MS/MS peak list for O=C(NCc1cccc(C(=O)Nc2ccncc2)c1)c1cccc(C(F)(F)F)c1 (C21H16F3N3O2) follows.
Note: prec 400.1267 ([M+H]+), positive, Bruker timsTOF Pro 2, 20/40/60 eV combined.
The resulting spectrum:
(89.0393,24)
(96.0451,391)
(107.0498,35)
(121.0401,23) C6H5N2O+
(145.0268,150) C7H4F3+
(155.0310,68)
(172.0374,31) C8H5F3N+
(173.0217,766) C8H4F3O+
(211.0865,39) C13H11N2O+
(261.0562,33)
(306.0742,531) C16H11F3NO2+
(400.1278,999) C21H17F3N3O2+
